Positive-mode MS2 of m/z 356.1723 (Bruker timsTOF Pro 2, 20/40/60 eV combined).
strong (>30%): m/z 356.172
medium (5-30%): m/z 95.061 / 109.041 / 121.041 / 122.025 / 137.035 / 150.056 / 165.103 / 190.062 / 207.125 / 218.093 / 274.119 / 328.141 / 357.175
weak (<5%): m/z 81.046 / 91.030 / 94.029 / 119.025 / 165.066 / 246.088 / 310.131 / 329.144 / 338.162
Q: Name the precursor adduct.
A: [M+H]+
Q: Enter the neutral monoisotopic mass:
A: 355.1644
Q: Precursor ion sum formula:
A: C18H22N5O3+
Q: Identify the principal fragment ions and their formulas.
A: 328.141 C16H18N5O3+; 274.119 C14H16N3O3+; 218.093 C11H12N3O2+; 190.062 C9H8N3O2+; 137.035 C6H5N2O2+; 122.025 C6H4NO2+; 109.041 C5H5N2O+; 95.061 C5H7N2+
Q: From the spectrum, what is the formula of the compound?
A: C18H21N5O3
Q: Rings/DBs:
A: 11
Q: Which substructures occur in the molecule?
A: pyridine; pyrazole
Q: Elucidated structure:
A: CCOc1ncccc1-c1nnc(C2CCCOC2c2cnn(C)c2)o1
